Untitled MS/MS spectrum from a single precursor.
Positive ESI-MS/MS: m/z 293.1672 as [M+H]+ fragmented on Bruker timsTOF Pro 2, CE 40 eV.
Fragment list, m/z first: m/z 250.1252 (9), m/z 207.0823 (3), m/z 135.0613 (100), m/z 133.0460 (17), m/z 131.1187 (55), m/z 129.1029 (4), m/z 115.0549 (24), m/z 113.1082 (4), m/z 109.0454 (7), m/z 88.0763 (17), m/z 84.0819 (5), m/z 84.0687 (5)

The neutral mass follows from [M+H]+ as 293.1672 - 1.0073 = 292.1599 Da.
Even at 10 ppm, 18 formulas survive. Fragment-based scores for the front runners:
C16H24N2OS -3.5 ppm, 45%
C16H21FN2O2 +4.2 ppm, 99%
C19H20N2O +8.1 ppm, 50%
C21H21F -9.6 ppm, 59%
Second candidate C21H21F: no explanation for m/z 131.1187. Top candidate C16H21FN2O2: C6H15N2O+.
Chosen: C16H21FN2O2. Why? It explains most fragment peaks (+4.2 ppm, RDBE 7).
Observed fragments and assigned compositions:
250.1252 C14H17FNO2+, loss of C2H5N
135.0613 C9H8F+, loss of C7H14N2O2
133.0460 C9H6F+, loss of C7H16N2O2
131.1187 C6H15N2O+, loss of C10H7FO
113.1082 C6H13N2+, loss of C10H9FO2
109.0454 C7H6F+, loss of C9H16N2O2; fluorobenzyl
88.0763 C4H10NO+, loss of C12H12FNO
84.0819 C5H10N+, loss of C11H12FNO2
84.0687 C4H8N2+, loss of C12H14FO2
The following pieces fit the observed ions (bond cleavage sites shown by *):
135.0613 *CC=Cc1ccc(F)cc1
133.0460 *CC=Cc1ccc(F)cc1
131.1187 *N1CCN(CCO)CC1
113.1082 *CCN1CCN(*)CC1
Everything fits O=C(CC=Cc1ccc(F)cc1)N1CCN(CCO)CC1, a C16H21FN2O2 molecule.
